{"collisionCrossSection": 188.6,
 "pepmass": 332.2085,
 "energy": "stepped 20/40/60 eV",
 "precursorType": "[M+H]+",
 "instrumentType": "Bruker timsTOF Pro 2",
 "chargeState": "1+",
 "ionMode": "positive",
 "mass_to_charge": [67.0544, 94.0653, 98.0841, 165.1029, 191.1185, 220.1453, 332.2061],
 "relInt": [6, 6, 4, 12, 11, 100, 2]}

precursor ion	C17H26N5O2+
formula	C17H25N5O2
groups	amide; tertiary amine; nitrile; piperazine
smiles	CC(C)c1noc(CN2CCN(C(=O)C3(C#N)CCCC3)CC2)n1
